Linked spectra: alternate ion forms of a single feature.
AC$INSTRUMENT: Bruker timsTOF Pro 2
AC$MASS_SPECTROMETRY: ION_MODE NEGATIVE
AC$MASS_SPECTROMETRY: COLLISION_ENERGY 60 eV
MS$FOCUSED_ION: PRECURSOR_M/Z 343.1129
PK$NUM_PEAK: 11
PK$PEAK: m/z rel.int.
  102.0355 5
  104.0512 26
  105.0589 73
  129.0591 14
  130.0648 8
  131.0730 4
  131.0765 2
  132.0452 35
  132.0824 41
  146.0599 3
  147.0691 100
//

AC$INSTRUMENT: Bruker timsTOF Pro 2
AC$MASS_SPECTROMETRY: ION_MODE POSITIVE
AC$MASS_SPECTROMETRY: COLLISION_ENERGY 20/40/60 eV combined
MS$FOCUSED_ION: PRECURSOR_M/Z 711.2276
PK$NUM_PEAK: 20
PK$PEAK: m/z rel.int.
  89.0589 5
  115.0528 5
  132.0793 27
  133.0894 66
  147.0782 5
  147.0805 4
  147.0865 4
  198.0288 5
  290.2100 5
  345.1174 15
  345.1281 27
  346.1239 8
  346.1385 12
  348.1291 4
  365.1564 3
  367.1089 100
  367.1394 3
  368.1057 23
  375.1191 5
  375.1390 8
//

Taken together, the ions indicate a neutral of 344.1202 from 343.1129 as [M-H]-, 344.1192 from 711.2276 as [2M+Na]+.
Formula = C18H20N2O3S
Fragments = from the [2M+Na]+ precursor, 367.1089 C18H20N2NaO3S+, 133.0894 C9H11N+
Name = N-{5-[(2,3-dihydro-1H-inden-5-yl)sulfamoyl]-2-methylphenyl}acetamide
Smiles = O=S(=O)(Nc1ccc2c(c1)CCC2)c1ccc(C)c(NC(C)=O)c1
